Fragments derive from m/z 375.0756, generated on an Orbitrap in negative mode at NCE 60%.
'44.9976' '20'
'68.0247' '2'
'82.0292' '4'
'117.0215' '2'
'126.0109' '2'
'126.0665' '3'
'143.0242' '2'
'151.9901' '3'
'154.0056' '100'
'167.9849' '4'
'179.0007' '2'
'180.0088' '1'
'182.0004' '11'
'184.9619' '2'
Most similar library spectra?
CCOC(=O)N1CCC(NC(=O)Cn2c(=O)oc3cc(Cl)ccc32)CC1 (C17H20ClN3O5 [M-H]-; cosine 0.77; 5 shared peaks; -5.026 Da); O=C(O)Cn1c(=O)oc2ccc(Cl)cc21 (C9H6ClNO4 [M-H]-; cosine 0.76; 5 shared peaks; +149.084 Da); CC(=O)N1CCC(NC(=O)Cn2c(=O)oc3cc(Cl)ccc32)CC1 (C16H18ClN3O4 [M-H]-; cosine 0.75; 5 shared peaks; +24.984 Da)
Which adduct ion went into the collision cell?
[M+HCOO]-
Formula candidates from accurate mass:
C17H15ClN2O3 (+0.8 ppm), C16H7FN8 (-1.1 ppm), C13H19ClF3O2P (+3.2 ppm), C14H22Cl2F2S (-4.0 ppm); 41 CHNOPSFCl formulas within 5 ppm
Formula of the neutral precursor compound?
C17H15ClN2O3
What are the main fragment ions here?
82.0292 C4H4NO-
Functional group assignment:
amide; benzene ring; aryl chloride
Compound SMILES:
CC(NC(=O)Cn1c(=O)oc2ccc(Cl)cc21)c1ccccc1
